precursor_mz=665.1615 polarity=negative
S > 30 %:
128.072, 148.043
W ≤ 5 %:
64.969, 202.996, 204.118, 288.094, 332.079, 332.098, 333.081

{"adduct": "[2M-H]-", "neutral_mass": "333.0846", "formula": "C14H17F2NO4S", "precursor_ion": "C28H33F4N2O8S2-", "fragments": "148.043 C5H10NO2S-; 128.072 C6H10NO2-; 64.969 HO2S-", "smiles": "O=C(O)C1CCCN(S(=O)(=O)CCc2c(F)cccc2F)C1", "name": "1-[2-(2,6-difluorophenyl)ethanesulfonyl]piperidine-3-carboxylic acid", "instrument": "Bruker timsTOF Pro 2", "collision_energy": "60 eV", "ccs": "227.7"}
